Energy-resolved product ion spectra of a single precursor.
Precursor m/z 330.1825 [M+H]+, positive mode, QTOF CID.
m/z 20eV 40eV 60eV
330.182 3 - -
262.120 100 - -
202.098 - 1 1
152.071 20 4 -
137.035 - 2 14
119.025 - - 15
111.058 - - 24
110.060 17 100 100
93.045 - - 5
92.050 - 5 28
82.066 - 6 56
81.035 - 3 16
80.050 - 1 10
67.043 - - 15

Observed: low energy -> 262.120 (C13H16N3O3+) base peak; high energy -> 110.060 (C6H8NO+) base peak.
{"formula": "C18H23N3O3", "smiles": "CC(=O)N1CC2CC2(C(=O)Nc2ccc(OC3CCCC3)nc2)C1"}
